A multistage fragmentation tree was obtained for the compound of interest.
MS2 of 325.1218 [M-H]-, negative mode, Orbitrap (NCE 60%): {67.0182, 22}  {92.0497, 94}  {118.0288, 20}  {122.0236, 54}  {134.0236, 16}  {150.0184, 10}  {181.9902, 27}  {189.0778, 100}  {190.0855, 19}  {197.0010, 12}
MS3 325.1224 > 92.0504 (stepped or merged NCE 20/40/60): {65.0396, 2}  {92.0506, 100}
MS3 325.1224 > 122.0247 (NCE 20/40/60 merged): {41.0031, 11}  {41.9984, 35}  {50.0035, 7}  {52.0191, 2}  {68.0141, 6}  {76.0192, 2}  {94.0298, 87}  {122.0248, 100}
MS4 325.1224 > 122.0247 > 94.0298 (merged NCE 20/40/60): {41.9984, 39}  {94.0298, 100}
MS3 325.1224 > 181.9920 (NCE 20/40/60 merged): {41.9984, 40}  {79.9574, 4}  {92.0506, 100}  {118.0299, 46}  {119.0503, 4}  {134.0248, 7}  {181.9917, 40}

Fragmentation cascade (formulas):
C15H21N2O4S- -(C9H15NO4S)-> C6H6N-
C15H21N2O4S- -(C8H17NO)-> C7H4NO3S-
What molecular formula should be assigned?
C15H22N2O4S
Annotated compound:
N-[4-(tert-butylsulfamoyl)phenyl]oxolane-2-carboxamide
Structural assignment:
CC(C)(C)NS(=O)(=O)c1ccc(NC(=O)C2CCCO2)cc1
